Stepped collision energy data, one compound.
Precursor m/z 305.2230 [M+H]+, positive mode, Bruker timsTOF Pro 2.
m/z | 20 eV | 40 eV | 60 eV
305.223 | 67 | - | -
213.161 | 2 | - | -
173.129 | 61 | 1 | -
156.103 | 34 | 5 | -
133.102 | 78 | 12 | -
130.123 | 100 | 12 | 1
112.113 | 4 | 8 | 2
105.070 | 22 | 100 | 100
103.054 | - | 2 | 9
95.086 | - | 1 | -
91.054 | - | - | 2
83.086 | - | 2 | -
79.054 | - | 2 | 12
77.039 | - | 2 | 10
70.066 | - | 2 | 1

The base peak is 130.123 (C7H16NO+) when the collision energy is low and 105.070 (C8H9+) when it is high.
Fragments: 173.129 C8H17N2O2+; 156.103 C8H14NO2+; 133.102 C10H13+; 130.123 C7H16NO+; 105.070 C8H9+; 79.054 C6H7+; 77.039 C6H5+
Formula: C18H28N2O2
Smiles: CCC(NC(=O)N1CCC(C)(CO)CC1)c1ccc(C)cc1
